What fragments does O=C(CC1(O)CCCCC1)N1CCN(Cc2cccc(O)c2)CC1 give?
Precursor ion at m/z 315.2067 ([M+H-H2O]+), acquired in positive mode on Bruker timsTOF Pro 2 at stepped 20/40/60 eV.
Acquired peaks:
mz:67.054 int:3 <C5H7+>
mz:77.039 int:20 <C6H5+>
mz:79.054 int:8 <C6H7+>
mz:85.076 int:6 <C4H9N2+>
mz:87.092 int:8 <C4H11N2+>
mz:93.071 int:3 <C7H9+>
mz:95.086 int:21 <C7H11+>
mz:107.050 int:100 <C7H7O+>
mz:187.113 int:2
mz:191.121 int:3
mz:193.134 int:48 <C11H17N2O+>
mz:219.113 int:5 <C12H15N2O2+>
mz:272.165 int:7 <C17H22NO2+>
mz:315.208 int:81 <C19H27N2O2+>
